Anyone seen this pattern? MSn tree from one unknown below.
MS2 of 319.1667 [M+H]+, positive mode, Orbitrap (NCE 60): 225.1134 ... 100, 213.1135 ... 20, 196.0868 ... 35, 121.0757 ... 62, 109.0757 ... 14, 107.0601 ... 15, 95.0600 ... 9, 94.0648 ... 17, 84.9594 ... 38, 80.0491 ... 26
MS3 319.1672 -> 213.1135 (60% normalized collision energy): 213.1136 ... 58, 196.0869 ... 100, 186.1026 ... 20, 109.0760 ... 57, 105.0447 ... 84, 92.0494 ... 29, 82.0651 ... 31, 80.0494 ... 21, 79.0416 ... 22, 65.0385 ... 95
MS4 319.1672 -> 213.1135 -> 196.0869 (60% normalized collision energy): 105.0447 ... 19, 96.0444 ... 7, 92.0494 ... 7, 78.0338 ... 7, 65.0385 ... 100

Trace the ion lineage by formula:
C18H19N6+ -(C6H6N2)-> C12H13N4+ -(H3N)-> C12H10N3+
Neutral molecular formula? C18H18N6. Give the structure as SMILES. c1cncc(-c2nc3c(c(N4CCc5cn[nH]c5C4)n2)CCC3)c1.
